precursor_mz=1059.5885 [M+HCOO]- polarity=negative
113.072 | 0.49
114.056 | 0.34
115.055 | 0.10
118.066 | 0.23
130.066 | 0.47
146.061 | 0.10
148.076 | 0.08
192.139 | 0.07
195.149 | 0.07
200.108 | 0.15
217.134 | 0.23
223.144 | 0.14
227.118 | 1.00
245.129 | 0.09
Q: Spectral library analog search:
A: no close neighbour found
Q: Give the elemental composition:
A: C58H78N8O8
Q: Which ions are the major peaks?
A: 223.144 C12H19N2O2-; 195.149 C11H19N2O-
Q: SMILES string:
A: N(C(=O)C(C)NC)C(C(=O)N1CCCC1C(=O)NC1c2ccccc2CC1OCC#CC#CCOC1Cc2ccccc2C1NC(=O)C1CCCN1C(=O)C(NC(=O)C(C)NC)C1CCCCC1)C1CCCCC1
Q: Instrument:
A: Orbitrap ID-X
Q: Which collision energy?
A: NCE 60
